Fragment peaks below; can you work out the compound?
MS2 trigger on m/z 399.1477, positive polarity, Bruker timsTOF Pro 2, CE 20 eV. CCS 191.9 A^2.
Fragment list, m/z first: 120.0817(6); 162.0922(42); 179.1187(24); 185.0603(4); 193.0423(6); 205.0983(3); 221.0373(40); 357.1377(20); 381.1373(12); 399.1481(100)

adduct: [M+H]+
formula: C22H23ClN2O3
smiles: Clc1ccc2c(c1)C1(CCO2)CC1C(=O)NCCc1ccc(NC(C)=O)cc1
